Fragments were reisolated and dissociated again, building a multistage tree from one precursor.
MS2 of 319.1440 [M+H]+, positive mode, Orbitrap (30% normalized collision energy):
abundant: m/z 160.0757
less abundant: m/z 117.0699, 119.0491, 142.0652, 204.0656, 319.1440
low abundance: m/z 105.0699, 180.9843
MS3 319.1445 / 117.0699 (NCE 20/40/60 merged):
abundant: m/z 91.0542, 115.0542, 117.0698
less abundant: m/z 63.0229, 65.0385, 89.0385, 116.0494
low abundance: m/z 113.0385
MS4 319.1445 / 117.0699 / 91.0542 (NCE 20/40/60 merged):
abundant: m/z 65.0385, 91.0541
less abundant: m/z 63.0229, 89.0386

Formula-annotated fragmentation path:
C20H19N2O2+, minus C11H10N2O2 gives C9H9+, minus C2H2 gives C7H7+
formula: C20H18N2O2
smiles: Cc1ccc(-c2cc(C(=O)N3CCc4ccccc4C3)no2)cc1
